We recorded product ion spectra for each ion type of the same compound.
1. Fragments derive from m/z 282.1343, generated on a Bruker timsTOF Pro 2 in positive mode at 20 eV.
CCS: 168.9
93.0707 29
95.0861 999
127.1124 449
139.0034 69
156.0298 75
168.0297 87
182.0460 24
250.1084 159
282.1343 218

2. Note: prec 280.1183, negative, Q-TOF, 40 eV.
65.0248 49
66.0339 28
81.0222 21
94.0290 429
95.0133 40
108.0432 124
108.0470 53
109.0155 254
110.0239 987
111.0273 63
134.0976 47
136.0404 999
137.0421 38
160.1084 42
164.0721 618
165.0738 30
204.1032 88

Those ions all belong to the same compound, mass 281.1270 from 282.1343 as [M+H]+; 281.1256 from 280.1183 as [M-H]-.
Formula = C14H19NO5
Fragments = from the [M+H]+ precursor, 250.1084 C13H16NO4+, 168.0297 C7H6NO4+, 156.0298 C6H6NO4+, 127.1124 C8H15O+, 95.0861 C7H11+
Smiles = COC1(C)CC(NC(=O)c2ccc(C(=O)O)o2)C1(C)C
